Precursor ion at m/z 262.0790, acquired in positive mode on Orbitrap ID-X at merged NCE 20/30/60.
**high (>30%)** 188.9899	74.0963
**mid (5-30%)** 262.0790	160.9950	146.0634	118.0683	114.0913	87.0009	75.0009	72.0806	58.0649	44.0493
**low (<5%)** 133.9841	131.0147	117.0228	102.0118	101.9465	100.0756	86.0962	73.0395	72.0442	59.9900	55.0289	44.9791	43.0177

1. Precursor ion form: [M+H]+
2. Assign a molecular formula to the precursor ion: C8H16N5OS2+
3. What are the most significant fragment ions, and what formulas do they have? 188.9899 C4H5N4OS2+; 160.9950 C3H5N4S2+; 74.0963 C4H12N+; 72.0806 C4H10N+; 44.0493 C2H6N+
4. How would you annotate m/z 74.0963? C4H12N+
5. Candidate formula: C8H15N5OS2
6. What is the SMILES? CCN(CC)C(=O)CSc1n[nH]c(=S)n1N
